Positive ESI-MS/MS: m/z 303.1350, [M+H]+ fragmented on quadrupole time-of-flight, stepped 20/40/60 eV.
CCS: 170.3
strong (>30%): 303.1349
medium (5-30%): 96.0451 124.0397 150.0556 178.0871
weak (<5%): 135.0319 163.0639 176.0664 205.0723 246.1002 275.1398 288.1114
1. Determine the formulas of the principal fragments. 178.0871 C10H12NO2+; 150.0556 C8H8NO2+; 124.0397 C6H6NO2+
2. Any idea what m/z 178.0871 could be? C10H12NO2+
3. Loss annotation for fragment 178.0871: C6H7NO2
4. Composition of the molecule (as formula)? C16H18N2O4
5. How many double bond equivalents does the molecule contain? 9
6. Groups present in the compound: amide; methoxy; benzene ring
7. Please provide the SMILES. O(C)c1ccc2c(c1)N(C(=O)c1oc(C)nc1C)CC(C)O2
